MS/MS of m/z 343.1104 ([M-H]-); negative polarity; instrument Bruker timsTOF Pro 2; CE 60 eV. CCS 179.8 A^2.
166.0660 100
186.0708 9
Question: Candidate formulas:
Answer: C11H17FN8O2S (-0.7 ppm), C18H17FN2O4 (+1.3 ppm), C15H18F2N2O5 (-2.0 ppm), C11H22F2N4O2S2 (+7.1 ppm), C13H15F3N6O2 (-9.2 ppm); 84 CHNOPSFCl formulas within 10 ppm
Question: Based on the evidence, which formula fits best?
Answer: C18H17FN2O4
Question: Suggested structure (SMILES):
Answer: O=C(O)C1CN(C(=O)c2cc(C3CC3)nc3ccc(F)cc23)CCO1
